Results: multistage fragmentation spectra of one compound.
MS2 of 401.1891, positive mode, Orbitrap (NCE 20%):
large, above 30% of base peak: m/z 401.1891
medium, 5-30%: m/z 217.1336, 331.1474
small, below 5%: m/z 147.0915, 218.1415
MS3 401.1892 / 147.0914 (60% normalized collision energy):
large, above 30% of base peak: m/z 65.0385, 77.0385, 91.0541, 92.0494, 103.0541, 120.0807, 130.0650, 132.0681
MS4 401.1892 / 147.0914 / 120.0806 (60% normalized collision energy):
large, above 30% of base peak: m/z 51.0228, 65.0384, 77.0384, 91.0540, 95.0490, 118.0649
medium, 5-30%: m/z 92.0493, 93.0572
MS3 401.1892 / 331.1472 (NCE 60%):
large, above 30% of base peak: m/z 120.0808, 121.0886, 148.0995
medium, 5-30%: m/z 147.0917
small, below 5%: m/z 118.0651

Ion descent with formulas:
C22H29N2O3S+, minus C13H18O3S gives C9H11N2+, minus CHN gives C8H10N+
C22H29N2O3S+, minus C4H6O gives C18H23N2O2S+
{"adduct": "[M+H]+", "formula": "C22H28N2O3S", "smiles": "Cc1cc(C)c(S(=O)(=O)Nc2ccc3c(c2)N(C(=O)C(C)C)CCC3)cc1C"}
